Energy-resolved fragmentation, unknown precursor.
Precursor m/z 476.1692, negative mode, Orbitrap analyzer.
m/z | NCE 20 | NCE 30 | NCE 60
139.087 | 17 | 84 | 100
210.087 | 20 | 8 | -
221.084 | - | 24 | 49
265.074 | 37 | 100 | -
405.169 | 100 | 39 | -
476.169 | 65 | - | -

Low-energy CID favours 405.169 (C20H26ClN4O3-), whereas high-energy CID favours 139.087 (C7H11N2O-).
Ionized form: [M-H]-. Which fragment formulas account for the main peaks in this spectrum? 405.169 C20H26ClN4O3-, 221.084 C12H14ClN2-, 210.087 C9H12N3O3-, 139.087 C7H11N2O-. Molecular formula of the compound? C22H28ClN5O5. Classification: Organic acids and derivatives > Peptidomimetics > Hybrid peptides. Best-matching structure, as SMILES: CC(C)(C)C(NC(=O)c1ccc(N)c(Cl)c1)C(=O)N1CCCC1C(=O)NC(C#N)CC(=O)O.
